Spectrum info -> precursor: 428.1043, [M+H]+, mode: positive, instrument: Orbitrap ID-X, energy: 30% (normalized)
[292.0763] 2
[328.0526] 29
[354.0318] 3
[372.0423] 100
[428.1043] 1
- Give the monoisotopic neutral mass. 427.0978
- Candidate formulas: C13H19F2N5O7S (-0.7 ppm), C9H15F6N9O2S (-0.8 ppm), C18H20Cl2FN5O2 (-1.8 ppm); 127 CHNOPSFCl formulas within 5 ppm
- So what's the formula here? C18H20Cl2FN5O2
- Major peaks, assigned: 372.0423 C14H13Cl2FN5O2+, 328.0526 C13H13Cl2FN5+
- List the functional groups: carbamate; pyridine; piperazine; pyrrolidine; pyrimidine; aryl fluoride; aryl chloride
- Structure, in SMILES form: CC(C)(C)OC(=O)N1C2CCC1CN(c1nc(Cl)nc3c(F)c(Cl)ncc13)C2
- Chemical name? TERT-BUTYL 3-(2,7-DICHLORO-8-FLUOROPYRIDO[4,3-D]PYRIMIDIN-4-YL)-3,8-DIAZABICYCLO[3.2.1]OCTANE-8-CARBOXYLATE
